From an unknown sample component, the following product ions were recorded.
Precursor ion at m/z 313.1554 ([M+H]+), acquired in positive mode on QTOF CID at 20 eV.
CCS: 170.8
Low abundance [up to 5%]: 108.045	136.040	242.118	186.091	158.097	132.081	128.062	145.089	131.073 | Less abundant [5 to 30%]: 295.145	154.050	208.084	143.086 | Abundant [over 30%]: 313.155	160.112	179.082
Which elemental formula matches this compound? C18H20N2O3
Functional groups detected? amide; methoxy; benzene ring; pyridine; morpholine
In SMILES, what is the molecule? C(=O)(c1cc(OC)ccn1)N1CCOC(C)(c2ccccc2)C1
